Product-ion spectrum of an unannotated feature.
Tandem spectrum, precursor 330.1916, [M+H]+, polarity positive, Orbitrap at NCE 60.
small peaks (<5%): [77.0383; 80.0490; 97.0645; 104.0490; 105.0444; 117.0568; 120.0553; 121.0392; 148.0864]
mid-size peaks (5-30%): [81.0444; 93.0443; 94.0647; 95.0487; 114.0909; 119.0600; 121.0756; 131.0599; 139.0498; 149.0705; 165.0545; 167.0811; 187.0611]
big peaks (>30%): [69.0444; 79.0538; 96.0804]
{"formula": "C17H23N5O2", "smiles": "c1cnn(CC2CC(O)C(NC(=O)c3[nH]ncc3C3CCC3)C2)c1"}
